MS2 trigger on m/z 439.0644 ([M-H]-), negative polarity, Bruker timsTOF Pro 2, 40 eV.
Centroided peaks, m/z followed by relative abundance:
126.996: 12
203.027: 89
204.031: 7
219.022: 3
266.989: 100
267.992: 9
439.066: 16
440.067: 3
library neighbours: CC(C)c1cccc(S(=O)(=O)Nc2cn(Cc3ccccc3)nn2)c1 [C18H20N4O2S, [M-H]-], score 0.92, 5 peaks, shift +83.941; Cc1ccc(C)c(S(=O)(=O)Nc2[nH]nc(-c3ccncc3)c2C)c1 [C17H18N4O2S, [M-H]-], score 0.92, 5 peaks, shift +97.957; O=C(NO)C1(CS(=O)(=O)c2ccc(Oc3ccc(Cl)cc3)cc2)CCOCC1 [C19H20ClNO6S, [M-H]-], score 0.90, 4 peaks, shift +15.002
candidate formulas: C21H17ClN4O3S (+1.6 ppm), C18H20F4O4S2 (-5.1 ppm), C14H21F4O7PS (+8.0 ppm), C23H20O5S2 (-8.0 ppm), C15H15F3N2O10 (+8.6 ppm); 347 CHNOPSFCl formulas within 10 ppm
formula: C21H17ClN4O3S
groups: sulfonamide, benzene ring, pyridine, pyrazole, aryl chloride
smiles: c1cnccc1-c1n[nH]c(NS(=O)(=O)c2ccc(Oc3cccc(Cl)c3)cc2)c1C
